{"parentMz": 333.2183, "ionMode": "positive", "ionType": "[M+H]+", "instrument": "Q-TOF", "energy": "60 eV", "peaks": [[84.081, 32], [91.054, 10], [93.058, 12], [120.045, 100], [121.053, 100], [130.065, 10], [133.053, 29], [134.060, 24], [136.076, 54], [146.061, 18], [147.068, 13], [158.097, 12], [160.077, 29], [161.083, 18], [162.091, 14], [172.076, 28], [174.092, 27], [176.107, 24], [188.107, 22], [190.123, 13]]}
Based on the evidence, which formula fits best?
C19H28N2O3
Structure, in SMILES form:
COc1ccccc1N1CCC(CNC(=O)COC2CCCC2)C1
